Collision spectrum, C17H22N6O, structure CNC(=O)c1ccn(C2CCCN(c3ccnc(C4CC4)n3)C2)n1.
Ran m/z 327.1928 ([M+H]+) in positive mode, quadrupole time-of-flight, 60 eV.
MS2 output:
{174.1035; 100 C10H12N3+ | 80.0497; 37 C5H6N+ | 119.0609; 29 C7H7N2+ | 148.0878; 25 C8H10N3+ | 202.1346; 23 C12H16N3+ | 158.0723; 15 C9H8N3+ | 108.0812; 13 | 107.0605; 13 C6H7N2+ | 135.0923; 12 C8H11N2+ | 159.0791; 8 | 146.0717; 7 C8H8N3+ | 92.0499; 6 C6H6N+}
